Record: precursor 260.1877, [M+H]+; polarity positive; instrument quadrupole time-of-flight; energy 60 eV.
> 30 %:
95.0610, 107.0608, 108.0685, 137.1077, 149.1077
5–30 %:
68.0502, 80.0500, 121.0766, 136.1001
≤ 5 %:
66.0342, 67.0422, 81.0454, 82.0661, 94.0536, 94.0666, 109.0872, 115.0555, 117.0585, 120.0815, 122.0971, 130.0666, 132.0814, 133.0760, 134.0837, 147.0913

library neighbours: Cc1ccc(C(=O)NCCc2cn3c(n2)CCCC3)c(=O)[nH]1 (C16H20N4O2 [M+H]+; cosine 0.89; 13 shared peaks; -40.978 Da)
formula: C14H21N5
groups: secondary amine; imidazole; pyrazole
smiles: Cc1n[nH]cc1CNCCc1cn2c(n1)CCCC2
